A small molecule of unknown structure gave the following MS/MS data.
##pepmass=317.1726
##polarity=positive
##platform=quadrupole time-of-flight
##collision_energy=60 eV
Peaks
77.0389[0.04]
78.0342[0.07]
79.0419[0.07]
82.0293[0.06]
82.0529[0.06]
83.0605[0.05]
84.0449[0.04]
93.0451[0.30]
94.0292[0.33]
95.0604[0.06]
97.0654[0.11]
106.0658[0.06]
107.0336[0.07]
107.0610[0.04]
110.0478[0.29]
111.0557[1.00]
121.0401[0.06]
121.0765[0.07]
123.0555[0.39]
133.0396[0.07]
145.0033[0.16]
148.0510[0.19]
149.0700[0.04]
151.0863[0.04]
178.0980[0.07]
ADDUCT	[M+H]+
NEUTRAL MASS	316.1648
PRECURSOR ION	C15H21N6O2+
FRAGMENTS	123.0555 C6H7N2O+; 111.0557 C5H7N2O+; 94.0292 C5H4NO+
FORMULA	C15H20N6O2
RDBE	9
GROUPS	amide; pyridine
SMILES	n1[nH]nnc1CCCOc1cccnc1NC(=O)C1CC1(C)C
